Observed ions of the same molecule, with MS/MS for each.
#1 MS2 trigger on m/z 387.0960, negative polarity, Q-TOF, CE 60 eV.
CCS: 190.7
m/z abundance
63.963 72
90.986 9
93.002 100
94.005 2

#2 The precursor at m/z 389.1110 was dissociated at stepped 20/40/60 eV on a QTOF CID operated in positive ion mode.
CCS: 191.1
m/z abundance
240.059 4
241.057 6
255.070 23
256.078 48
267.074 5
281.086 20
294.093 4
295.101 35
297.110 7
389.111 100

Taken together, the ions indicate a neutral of 388.1033 from 387.0960 as [M-H]-; 388.1037 from 389.1110 as [M+H]+.
{"formula": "C18H20N4O2S2", "fragments": "from the [M-H]- precursor, 93.002 C2H5O2S-; 90.986 C2H3O2S-; 63.963 O2S-", "smiles": "n1cccc(-c2nc(N3CC(S(=O)(=O)CC)C3)c3c(C)c(C)sc3n2)c1", "name": "3-{4-[3-(ethanesulfonyl)azetidin-1-yl]-5,6-dimethylthieno[2,3-d]pyrimidin-2-yl}pyridine"}
